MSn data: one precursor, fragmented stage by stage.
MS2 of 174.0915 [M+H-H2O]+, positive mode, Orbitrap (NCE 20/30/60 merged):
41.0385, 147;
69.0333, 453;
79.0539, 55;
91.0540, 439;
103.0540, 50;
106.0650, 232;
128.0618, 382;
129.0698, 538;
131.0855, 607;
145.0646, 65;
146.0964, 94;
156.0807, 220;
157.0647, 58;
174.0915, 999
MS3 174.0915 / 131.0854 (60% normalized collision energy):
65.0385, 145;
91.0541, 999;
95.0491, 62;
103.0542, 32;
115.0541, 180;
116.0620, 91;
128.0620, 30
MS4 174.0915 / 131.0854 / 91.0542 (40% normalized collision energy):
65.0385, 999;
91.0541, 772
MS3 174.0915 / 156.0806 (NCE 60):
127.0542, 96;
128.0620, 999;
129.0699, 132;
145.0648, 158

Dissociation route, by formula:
C11H12NO+, minus CHNO gives C10H11+, minus C3H4 gives C7H7+
C11H12NO+, minus H2O gives C11H10N+
Q: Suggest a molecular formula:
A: C11H13NO2
Q: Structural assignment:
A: O=C(O)C1CCNC1c1ccccc1
